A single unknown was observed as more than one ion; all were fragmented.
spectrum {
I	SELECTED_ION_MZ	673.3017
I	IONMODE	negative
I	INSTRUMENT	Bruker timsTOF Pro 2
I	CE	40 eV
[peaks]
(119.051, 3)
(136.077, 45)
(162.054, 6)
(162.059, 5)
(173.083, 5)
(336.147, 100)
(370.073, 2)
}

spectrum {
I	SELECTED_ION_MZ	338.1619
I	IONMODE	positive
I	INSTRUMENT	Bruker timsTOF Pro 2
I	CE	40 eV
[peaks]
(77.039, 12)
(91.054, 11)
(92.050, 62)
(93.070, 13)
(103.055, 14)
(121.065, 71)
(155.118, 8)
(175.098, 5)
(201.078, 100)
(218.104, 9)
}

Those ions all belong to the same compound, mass 337.1545 from 673.3017 as [2M-H]-, 337.1546 from 338.1619 as [M+H]+.
Q: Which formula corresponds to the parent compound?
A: C18H19N5O2
Q: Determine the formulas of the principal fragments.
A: from the [M+H]+ precursor, 201.078 C10H9N4O+; 121.065 C8H9O+; 103.055 C8H7+; 93.070 C7H9+; 92.050 C6H6N+
Q: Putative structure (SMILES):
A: CC(NC(=O)Nc1ccn(Cc2ccccn2)n1)c1cccc(O)c1
